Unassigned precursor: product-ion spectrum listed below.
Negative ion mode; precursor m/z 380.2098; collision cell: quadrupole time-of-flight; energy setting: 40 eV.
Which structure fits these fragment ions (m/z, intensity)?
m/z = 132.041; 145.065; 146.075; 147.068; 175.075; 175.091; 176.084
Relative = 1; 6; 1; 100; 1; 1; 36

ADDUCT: [M-H]-
NEUTRAL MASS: 381.2165
PRECURSOR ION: C21H26N5O2-
FORMULA: C21H27N5O2
RDBE: 11
SMILES: CCOc1ccc(C2(CNc3ccc4nnc(CC)n4n3)CCOCC2)cc1
